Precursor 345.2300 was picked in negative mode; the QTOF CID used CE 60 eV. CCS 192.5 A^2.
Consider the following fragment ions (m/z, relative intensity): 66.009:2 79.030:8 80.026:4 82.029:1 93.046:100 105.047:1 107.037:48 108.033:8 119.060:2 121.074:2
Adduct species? [M-H]-
Theoretical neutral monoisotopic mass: 346.2369
Candidate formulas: C12H30N10S (-0.8 ppm), C19H30N4O2 (+1.2 ppm), C9H28F2N10O2 (+2.3 ppm); 16 CHNOPSFCl formulas within 10 ppm
What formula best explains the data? C19H30N4O2
Assign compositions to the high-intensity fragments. 108.033 C5H4N2O-; 93.046 C5H5N2-; 79.030 C4H3N2-
Rings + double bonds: 7
Groups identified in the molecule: amide, pyrrolidine, pyrimidine
What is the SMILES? CCCC(CC)C(=O)N1CCC(NC(=O)c2cncnc2C(C)C)C1
Name: N-[(3S)-1-(2-ethylpentanoyl)pyrrolidin-3-yl]-4-(propan-2-yl)pyrimidine-5-carboxamide
